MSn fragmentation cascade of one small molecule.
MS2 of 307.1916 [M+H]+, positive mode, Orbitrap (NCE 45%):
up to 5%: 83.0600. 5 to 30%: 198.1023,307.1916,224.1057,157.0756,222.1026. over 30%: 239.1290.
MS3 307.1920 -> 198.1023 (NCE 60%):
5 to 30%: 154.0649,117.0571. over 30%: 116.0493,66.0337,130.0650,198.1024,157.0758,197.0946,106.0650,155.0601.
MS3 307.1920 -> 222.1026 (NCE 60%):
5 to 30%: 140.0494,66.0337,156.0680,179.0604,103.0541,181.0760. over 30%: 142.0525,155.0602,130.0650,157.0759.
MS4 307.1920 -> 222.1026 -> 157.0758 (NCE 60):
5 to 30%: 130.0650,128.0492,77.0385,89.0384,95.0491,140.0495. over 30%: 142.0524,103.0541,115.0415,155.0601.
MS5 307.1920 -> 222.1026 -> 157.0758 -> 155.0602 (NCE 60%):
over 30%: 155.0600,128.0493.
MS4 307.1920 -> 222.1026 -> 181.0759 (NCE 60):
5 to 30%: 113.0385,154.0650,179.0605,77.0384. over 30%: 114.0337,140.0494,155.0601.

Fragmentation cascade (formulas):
C19H23N4+ -(C7H11N)-> C12H12N3+
C19H23N4+ -(C5H11N)-> C14H12N3+ -(C2H3N)-> C12H9N2+
1. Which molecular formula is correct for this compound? C19H22N4
2. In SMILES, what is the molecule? Cc1cc(NC2CCCC2)n2nc(C)c(-c3ccccc3)c2n1
